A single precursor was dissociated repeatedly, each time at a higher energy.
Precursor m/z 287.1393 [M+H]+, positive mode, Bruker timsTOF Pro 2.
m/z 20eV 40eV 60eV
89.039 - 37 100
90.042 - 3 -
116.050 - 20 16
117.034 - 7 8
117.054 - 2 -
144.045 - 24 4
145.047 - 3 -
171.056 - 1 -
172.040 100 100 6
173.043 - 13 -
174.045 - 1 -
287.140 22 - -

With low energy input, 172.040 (C10H6NO2+) is the prominent product ion; with high energy input, 89.039 (C7H5+) is.
Major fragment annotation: 172.040 C10H6NO2+, 144.045 C9H6NO+, 116.050 C8H6N+, 89.039 C7H5+. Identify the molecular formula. C16H18N2O3. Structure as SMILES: CC1COCC(C)N1C(=O)c1ccc(-c2cnco2)cc1. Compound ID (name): 3,5-dimethyl-4-[4-(1,3-oxazol-5-yl)benzoyl]morpholine.
